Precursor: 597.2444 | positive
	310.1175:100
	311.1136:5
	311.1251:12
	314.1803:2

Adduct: [2M+Na]+
Neutral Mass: 287.1270
Formula: C15H17N3O3
Instrument: Bruker timsTOF Pro 2
Collision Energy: 20 eV
Ccs: 245.3
